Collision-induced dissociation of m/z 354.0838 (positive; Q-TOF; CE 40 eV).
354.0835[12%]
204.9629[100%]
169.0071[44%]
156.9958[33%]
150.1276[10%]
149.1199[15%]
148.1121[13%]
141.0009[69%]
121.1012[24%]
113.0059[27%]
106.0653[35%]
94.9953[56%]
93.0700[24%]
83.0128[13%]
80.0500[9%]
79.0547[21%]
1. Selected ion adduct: [M+H]+
2. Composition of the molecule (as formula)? C16H19NO4S2
3. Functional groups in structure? carboxylic acid; sulfonamide; pyrrolidine; thiophene
4. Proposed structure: Cc1cc(S(=O)(=O)N2CC3C4C=CC(CC4)C3C2)sc1C(=O)O
